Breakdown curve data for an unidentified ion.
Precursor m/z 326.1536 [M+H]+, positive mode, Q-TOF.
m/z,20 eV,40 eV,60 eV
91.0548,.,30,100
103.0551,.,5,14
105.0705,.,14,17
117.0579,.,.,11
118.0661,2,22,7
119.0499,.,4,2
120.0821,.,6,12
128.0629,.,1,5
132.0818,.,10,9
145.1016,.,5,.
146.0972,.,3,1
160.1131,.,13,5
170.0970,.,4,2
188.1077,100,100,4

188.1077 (C12H14NO+) is most intense at low collision energy but is overtaken by 91.0548 (C7H7+) at high collision energy.
FORMULA	C15H23N3O3S
NAME	1-{[4-({[ethyl(methyl)sulfamoyl]amino}methyl)phenyl]methyl}pyrrolidin-2-one
SMILES	CCN(C)S(=O)(=O)NCc1ccc(CN2CCCC2=O)cc1
